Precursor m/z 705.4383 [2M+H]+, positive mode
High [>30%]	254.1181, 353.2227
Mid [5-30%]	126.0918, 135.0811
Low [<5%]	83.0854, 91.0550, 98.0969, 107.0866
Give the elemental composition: C22H28N2O2. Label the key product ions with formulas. 353.2227 C22H29N2O2+; 254.1181 C16H16NO2+; 135.0811 C9H11O+; 126.0918 C7H12NO+. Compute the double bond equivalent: 10. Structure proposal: O=C(c1ccc(NCc2ccccc2OCC)cc1)N1CCCCCC1. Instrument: Bruker timsTOF Pro 2. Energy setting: 60 eV. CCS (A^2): 267.1.
